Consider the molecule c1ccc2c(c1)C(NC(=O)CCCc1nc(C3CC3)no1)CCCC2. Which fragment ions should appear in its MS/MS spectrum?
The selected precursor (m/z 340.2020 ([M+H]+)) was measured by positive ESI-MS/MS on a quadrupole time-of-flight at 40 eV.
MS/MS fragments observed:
83.061 3 C4H7N2+
91.055 9 C7H7+
105.071 6 C8H9+
115.055 2 C9H7+
117.071 24 C9H9+
130.079 6 C10H10+
143.086 5 C11H11+
145.102 100 C11H13+
